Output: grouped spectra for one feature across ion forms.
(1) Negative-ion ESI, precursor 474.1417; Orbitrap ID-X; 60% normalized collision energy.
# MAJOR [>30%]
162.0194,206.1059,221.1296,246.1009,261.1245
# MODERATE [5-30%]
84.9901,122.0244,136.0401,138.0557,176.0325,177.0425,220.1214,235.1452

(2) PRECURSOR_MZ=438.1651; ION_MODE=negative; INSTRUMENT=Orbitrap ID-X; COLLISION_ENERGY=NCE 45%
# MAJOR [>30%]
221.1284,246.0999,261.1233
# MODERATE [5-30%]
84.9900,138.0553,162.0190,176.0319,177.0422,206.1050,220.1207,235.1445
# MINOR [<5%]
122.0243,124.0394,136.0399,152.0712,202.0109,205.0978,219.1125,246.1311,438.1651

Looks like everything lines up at 439.1723 from 474.1417 as [M+Cl]-, 439.1724 from 438.1651 as [M-H]- neutral.
1. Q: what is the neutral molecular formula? C21H24F3N3O4
2. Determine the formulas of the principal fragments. from the [M+Cl]- precursor, 261.1245 C14H17N2O3-, 221.1296 C12H17N2O2-, 176.0325 C7H5F3NO-, 162.0194 C8H4NO3-, 138.0557 C7H8NO2-
3. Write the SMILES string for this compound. COc1cn(CC(=O)Nc2ccc(OC(F)(F)F)cc2)c(CN2CCCCC2)cc1=O
